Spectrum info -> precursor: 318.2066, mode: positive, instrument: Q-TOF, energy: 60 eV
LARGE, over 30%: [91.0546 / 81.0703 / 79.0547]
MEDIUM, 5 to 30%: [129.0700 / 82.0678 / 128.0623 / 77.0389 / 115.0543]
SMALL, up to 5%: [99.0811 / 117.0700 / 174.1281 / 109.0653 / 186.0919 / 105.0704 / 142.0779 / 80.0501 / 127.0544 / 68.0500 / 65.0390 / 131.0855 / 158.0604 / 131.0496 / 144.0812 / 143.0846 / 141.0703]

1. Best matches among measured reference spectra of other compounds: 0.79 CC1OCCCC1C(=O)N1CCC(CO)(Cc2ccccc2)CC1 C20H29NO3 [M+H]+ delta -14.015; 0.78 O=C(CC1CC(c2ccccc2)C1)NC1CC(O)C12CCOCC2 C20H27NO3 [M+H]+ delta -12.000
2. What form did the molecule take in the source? [M+H]+
3. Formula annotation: C19H27NO3
4. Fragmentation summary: 129.0700 C10H9+, 128.0623 C10H8+, 91.0546 C7H7+, 81.0703 C6H9+, 79.0547 C6H7+
5. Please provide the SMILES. O=C(N1CCCC(CO)(c2ccccc2)C1)C1(O)CCCCC1
